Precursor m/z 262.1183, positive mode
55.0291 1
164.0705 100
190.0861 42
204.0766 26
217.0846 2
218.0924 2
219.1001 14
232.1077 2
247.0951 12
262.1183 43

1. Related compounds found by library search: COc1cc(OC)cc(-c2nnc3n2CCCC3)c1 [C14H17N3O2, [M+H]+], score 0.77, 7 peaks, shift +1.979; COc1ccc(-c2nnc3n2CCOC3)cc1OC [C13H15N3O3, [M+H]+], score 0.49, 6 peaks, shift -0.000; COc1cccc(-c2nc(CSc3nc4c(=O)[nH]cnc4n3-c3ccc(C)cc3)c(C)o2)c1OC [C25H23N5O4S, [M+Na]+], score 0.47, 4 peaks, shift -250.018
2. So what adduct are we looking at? [M+H]+
3. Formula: C13H15N3O3
4. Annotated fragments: 247.0951 C12H13N3O3+, 219.1001 C11H13N3O2+, 204.0766 C10H10N3O2+
5. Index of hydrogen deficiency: 8
6. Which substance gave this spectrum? 3-(3,5-dimethoxyphenyl)-5H,6H,8H-[1,2,4]triazolo[3,4-c][1,4]oxazine
7. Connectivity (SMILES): COc1cc(OC)cc(-c2nnc3n2CCOC3)c1
8. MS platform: Orbitrap ID-X
9. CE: 45% (normalized)
